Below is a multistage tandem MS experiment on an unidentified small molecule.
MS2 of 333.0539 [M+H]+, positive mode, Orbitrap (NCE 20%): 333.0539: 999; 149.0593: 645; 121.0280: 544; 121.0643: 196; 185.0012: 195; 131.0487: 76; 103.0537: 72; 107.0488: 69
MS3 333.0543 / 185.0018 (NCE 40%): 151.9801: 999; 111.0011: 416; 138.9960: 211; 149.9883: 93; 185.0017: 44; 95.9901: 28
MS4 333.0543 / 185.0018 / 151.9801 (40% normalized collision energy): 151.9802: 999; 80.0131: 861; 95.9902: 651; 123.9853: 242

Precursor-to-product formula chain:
C15H13N2O5S+, minus C9H8O2 gives C6H5N2O3S+, minus H3NO gives C6H2NO2S+
formula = C15H12N2O5S
class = Organoheterocyclic compounds > Benzodioxanes > Benzo-1,4-dioxanes
smiles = O=c1c2sccc2n(CC2COc3ccccc3O2)c(=O)n1O
